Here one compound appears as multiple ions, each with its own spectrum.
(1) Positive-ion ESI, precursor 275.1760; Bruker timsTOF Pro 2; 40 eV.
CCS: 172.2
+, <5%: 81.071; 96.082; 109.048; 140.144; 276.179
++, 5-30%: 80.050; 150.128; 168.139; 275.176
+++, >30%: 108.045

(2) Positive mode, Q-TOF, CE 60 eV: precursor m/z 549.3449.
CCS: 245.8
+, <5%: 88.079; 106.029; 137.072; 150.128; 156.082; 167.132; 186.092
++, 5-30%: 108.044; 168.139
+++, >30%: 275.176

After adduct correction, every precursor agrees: 274.1687 from 275.1760 as [M+H]+, 274.1688 from 549.3449 as [2M+H]+.
FORMULA: C16H22N2O2
FRAGMENTS: from the [2M+H]+ precursor, 275.176 C16H23N2O2+; 186.092 C12H12NO+; 168.139 C10H18NO+; 137.072 C7H9N2O+; 108.044 C6H6NO+
SMILES: CC1(C)CN(C(=O)c2cccnc2)CC2(CCCC2)O1
